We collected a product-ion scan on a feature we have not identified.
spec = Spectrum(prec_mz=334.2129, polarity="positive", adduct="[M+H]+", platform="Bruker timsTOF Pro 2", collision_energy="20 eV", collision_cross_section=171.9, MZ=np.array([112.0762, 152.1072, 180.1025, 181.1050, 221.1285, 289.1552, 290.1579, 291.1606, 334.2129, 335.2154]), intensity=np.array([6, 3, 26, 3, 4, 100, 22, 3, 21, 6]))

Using [M+H]+, the arithmetic 334.2129 - 1.0073 gives 333.2056 Da for M.
There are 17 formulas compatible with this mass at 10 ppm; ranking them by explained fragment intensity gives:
C11H27N9OS -0.9 ppm, 80%
C18H27N3O3 +1.1 ppm, 80%
C13H28ClN7O +3.7 ppm, 80%
C12H28N7O2P +4.2 ppm, 78%
C15H28FN3O4 -2.3 ppm, 63%
Result: C18H27N3O3 (+1.1 ppm, RDBE 7). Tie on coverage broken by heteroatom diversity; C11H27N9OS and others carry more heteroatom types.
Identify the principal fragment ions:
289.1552 C16H21N2O3+, loss of dimethylamine or ethylamine (C2H7N)
221.1285 C12H17N2O2+, loss of C6H11NO
180.1025 C10H14NO2+, loss of C8H14N2O
152.1072 C9H14NO+, loss of C9H14N2O2
112.0762 C6H10NO+, loss of C12H18N2O2
Cleavage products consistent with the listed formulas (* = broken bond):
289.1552 *C(CNC(=O)C1CCN(C(=O)C2CC2)CC1)c1ccco1
180.1025 *C(=O)C1CCN(C(=O)C2CC2)CC1
152.1072 *C1CCN(C(=O)C2CC2)CC1
ID: CN(C)C(CNC(=O)C1CCN(C(=O)C2CC2)CC1)c1ccco1  FORMULA: C18H27N3O3
